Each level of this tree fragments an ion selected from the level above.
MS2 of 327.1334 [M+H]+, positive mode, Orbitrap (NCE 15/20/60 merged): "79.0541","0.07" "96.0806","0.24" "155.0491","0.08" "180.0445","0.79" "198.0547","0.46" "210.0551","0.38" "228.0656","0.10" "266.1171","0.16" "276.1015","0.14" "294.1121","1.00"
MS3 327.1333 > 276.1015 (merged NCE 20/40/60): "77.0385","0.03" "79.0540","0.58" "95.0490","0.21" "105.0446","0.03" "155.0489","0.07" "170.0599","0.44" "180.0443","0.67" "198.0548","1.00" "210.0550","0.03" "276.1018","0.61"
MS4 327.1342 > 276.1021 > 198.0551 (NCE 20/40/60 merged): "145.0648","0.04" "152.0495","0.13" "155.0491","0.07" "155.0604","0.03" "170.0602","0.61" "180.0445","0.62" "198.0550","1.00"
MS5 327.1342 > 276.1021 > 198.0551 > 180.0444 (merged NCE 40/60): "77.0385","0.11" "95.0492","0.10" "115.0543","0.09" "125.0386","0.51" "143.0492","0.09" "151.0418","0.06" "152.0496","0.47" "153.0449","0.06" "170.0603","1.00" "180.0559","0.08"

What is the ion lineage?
C18H19N2O4+ -(H5NO2)-> C18H14NO2+ -(C6H6)-> C12H8NO2+ -(H2O)-> C12H6NO+
1. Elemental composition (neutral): C18H18N2O4
2. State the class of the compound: Organoheterocyclic compounds > Isoquinolines and derivatives > Isoquinolones and derivatives
3. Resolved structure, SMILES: C1(=O)c2cccc3cccc(c23)C(=O)N1CCCCCC(=O)NO
4. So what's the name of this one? scriptaid
